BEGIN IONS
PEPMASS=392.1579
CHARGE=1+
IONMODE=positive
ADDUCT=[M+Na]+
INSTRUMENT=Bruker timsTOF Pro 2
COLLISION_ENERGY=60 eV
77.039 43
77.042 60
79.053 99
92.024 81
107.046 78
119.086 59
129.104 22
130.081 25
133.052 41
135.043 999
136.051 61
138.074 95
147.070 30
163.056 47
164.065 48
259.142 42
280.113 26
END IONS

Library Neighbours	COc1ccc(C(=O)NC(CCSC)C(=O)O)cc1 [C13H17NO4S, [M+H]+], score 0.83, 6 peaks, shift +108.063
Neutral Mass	369.1689
Formula	C20H23N3O4
Precursor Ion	C20H23N3NaO4+
Smiles	C(C(=O)Nc1ccccc1)N(CC)CC(=O)Nc1ccc2c(c1)OCCO2
